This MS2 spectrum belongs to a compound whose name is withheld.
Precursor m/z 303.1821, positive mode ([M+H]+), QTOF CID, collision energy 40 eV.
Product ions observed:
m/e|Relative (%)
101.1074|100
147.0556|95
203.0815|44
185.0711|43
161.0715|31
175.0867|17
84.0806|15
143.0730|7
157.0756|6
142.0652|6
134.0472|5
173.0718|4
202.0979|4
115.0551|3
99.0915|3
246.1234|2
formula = C16H22N4O2
smiles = CC1CN(C(=O)CCCc2ccc3[nH]c(=O)[nH]c3c2)CCN1
name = 5-[4-(3-methylpiperazin-1-yl)-4-oxobutyl]-2,3-dihydro-1H-1,3-benzodiazol-2-one
